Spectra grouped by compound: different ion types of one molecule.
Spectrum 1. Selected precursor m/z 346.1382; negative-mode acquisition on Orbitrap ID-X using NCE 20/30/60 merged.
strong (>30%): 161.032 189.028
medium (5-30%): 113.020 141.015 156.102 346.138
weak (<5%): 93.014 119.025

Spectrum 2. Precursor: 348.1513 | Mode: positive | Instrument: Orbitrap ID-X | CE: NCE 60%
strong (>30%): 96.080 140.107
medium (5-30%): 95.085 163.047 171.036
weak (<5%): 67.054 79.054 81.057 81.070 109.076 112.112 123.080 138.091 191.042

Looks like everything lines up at 347.1455 from 346.1382 as [M-H]-; 347.1440 from 348.1513 as [M+H]+ neutral.
1. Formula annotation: C15H20F3N3O3
2. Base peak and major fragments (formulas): from the [M-H]- precursor, 189.028 C7H4F3N2O-; 161.032 C6H4F3N2-; 156.102 C8H14NO2-
3. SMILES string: Cn1nc(C(F)(F)F)cc1CC(=O)N1CCCC(CCC(=O)O)C1
